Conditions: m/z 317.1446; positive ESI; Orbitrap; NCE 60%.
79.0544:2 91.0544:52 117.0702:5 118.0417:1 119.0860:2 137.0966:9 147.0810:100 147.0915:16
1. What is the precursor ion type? [M+H]+
2. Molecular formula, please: C16H20N4OS
3. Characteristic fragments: 91.0544 = benzyl/tropylium
4. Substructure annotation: amide, benzene ring, piperazine
5. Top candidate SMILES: CCCc1ccc(C(=O)N2CCN(c3cnsn3)CC2)cc1
